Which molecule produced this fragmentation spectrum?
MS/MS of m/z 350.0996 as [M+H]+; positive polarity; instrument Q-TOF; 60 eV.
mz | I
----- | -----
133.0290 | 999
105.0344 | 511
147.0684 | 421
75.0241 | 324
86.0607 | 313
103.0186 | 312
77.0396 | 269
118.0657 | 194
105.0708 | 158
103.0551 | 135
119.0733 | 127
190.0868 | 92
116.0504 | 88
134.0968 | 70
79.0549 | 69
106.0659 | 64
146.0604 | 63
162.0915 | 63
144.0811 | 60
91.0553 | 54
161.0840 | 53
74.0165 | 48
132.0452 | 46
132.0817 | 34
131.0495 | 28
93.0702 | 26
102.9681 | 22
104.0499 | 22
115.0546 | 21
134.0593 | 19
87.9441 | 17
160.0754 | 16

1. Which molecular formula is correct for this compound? C16H19N3O2S2
2. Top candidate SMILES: CCN(C)C(=O)c1cccc(C(=O)Nc2nc(C)c(SC)s2)c1
3. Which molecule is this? N1-ethyl-N1-methyl-N3-[4-methyl-5-(methylsulfanyl)-1,3-thiazol-2-yl]benzene-1,3-dicarboxamide
